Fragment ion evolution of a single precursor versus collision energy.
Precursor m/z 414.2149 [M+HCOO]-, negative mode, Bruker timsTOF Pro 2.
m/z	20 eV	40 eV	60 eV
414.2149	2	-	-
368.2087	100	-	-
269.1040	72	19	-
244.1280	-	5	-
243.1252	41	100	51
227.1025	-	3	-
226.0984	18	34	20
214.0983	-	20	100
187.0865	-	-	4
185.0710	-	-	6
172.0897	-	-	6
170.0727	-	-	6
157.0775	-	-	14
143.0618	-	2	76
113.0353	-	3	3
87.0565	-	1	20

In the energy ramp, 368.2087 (C20H26N5O2-) starts as the base peak and 214.0983 (C12H12N3O-) ends as it.
1. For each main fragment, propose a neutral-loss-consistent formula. 368.2087 C20H26N5O2-, 269.1040 C14H13N4O2-, 243.1252 C13H15N4O-, 226.0984 C13H12N3O-, 214.0983 C12H12N3O-, 157.0775 C10H9N2-, 143.0618 C9H7N2-, 87.0565 C3H7N2O-
2. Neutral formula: C20H27N5O2
3. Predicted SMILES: O=C(CCNC(=O)NC1CCCCC1)NCc1ccc(-c2ccn[nH]2)cc1
